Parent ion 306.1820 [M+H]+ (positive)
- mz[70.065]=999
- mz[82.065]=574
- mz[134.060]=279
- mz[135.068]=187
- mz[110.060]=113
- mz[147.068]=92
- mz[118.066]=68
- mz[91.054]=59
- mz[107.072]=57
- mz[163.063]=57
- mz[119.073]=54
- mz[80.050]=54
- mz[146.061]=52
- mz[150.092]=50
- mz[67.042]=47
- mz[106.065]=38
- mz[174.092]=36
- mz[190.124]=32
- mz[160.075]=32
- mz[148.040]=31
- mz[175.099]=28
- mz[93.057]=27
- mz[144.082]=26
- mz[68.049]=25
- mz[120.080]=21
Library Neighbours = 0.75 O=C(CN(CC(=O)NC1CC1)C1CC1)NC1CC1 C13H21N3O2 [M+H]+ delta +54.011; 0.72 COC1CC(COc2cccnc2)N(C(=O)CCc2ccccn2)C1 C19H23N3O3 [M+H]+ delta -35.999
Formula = C16H23N3O3
Precursor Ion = C16H24N3O3+
Groups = amide, methoxy, tertiary amine, benzene ring, pyrrolidine
Smiles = CNC(=O)C1CCCN1CC(=O)Nc1cc(C)ccc1OC
Instrument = Bruker timsTOF Pro 2
Collision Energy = 60 eV
Ccs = 176.7
